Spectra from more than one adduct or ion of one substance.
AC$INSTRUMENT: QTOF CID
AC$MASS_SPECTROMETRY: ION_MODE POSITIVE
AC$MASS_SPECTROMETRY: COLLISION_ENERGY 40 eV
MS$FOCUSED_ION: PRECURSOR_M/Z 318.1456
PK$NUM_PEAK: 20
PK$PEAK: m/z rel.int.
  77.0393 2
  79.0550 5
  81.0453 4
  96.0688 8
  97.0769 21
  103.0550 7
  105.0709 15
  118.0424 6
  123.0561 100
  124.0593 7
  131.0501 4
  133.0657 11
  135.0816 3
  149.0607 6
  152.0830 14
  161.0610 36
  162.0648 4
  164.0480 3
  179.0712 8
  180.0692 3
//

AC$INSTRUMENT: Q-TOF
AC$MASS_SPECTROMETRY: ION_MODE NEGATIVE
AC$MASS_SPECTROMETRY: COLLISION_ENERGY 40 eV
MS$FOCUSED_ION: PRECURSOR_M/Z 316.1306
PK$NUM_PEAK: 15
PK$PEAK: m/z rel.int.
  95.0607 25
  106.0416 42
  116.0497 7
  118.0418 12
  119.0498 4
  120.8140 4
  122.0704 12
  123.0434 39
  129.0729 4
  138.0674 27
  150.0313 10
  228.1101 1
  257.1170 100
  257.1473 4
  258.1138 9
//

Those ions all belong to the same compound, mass 317.1383 from 318.1456 as [M+H]+, 317.1379 from 316.1306 as [M-H]-.
Q: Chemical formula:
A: C16H19N3O4
Q: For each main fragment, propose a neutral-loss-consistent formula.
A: from the [M+H]+ precursor, 161.0610 C10H9O2+, 152.0830 C7H10N3O+, 123.0561 C6H7N2O+, 105.0709 C8H9+, 97.0769 C5H9N2+
Q: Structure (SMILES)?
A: COc1cc(C(=O)O)ccc1CCNC(=O)c1cc(C)nn1C
